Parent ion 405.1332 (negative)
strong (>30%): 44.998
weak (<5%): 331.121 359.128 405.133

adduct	[M+HCOO]-
candidate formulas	C18H20F4O3 (+0.4 ppm), C18H21ClN4O2 (-0.9 ppm), C23H20O4 (-3.2 ppm); 45 CHNOPSFCl formulas within 5 ppm
formula	C18H21ClN4O2
instrument	Orbitrap ID-X, MSn scans merged into one pseudo-MS2
collision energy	stepped or merged NCE 15/20/40/60
